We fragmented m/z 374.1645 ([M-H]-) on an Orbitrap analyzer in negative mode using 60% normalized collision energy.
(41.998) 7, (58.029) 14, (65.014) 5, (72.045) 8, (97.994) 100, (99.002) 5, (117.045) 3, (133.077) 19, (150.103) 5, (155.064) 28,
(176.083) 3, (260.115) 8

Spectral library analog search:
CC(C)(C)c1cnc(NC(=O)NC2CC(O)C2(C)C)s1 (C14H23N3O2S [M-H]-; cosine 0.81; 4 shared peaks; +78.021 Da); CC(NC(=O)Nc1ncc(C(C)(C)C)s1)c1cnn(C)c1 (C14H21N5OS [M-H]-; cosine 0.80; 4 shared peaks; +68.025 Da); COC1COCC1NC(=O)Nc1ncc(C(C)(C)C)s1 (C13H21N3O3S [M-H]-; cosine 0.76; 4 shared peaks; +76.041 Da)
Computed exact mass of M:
375.1729
Candidate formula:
C18H25N5O2S
Annotated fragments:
155.064 C7H11N2S-, 133.077 C8H9N2-, 97.994 C3H2N2S-
Telltale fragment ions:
41.998 = cyanate
Output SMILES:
CC(=O)NCC1CCn2ncc(C(=O)Nc3ncc(C(C)(C)C)s3)c2C1
